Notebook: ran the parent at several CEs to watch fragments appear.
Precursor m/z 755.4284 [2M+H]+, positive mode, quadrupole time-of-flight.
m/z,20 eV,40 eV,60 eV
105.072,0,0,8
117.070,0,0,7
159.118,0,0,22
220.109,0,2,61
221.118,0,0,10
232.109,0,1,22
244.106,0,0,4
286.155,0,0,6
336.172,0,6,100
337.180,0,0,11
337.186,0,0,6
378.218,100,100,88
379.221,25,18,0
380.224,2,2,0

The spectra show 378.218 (C23H28N3O2+) as the strongest signal at low energy, with 336.172 (C20H22N3O2+) taking its place at high energy.
Q: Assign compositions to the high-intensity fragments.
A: 378.218 C23H28N3O2+, 336.172 C20H22N3O2+, 232.109 C12H14N3O2+, 220.109 C11H14N3O2+, 159.118 C12H15+
Q: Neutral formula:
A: C23H27N3O2
Q: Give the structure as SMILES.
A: Cc1ccc(C2CC(C)N(C(=O)c3cc(C(C)C)nc4onc(C)c34)C2)cc1
Q: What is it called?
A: 2-methyl-1-[3-methyl-6-(propan-2-yl)-[1,2]oxazolo[5,4-b]pyridine-4-carbonyl]-4-(4-methylphenyl)pyrrolidine
